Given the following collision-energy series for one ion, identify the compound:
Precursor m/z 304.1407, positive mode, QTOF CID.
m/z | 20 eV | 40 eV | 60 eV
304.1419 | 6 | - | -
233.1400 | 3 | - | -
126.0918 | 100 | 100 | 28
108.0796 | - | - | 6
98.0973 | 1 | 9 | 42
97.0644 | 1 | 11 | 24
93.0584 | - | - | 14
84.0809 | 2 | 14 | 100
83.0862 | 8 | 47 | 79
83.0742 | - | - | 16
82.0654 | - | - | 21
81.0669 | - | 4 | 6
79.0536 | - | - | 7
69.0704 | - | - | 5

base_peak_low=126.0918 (C7H12NO+); base_peak_high=84.0809 (C5H10N+)
adduct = [M+H]+
formula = C14H17N5O3
smiles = COc1cnc(-c2noc(C(=O)N3CCC(C)CC3)n2)cn1
